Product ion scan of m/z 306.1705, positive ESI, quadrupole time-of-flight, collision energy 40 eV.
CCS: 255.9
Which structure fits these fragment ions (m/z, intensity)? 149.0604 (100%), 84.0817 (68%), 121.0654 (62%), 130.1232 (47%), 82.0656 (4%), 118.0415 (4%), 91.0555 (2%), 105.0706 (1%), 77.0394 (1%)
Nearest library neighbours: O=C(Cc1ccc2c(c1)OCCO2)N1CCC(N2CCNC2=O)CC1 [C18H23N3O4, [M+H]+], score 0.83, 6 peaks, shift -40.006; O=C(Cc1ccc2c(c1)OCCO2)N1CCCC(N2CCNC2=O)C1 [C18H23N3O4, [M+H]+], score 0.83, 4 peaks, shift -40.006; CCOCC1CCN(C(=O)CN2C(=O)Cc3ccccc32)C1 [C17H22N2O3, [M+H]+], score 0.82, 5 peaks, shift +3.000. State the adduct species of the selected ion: [M+H]+. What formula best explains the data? C17H23NO4. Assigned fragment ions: 149.0604 C9H9O2+, 121.0654 C8H9O+, 84.0817 C5H10N+. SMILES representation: CCOCC1CCN(C(=O)Cc2ccc(C(=O)OC)cc2)C1.
